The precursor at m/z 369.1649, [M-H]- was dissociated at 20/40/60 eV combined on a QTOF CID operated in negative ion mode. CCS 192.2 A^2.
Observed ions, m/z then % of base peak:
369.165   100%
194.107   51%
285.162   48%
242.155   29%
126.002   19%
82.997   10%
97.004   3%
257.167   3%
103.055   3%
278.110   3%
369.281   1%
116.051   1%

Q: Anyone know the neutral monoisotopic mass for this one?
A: 370.1715
Q: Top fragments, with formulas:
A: 285.162 C17H21N2O2-; 242.155 C16H20NO-; 194.107 C10H14N2O2-
Q: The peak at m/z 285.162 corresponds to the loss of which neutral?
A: C4H4S
Q: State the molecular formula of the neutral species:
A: C21H26N2O2S
Q: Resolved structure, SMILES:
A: O=C(NC(Cc1ccccc1)C(=O)NCC1CCCCC1)c1cccs1
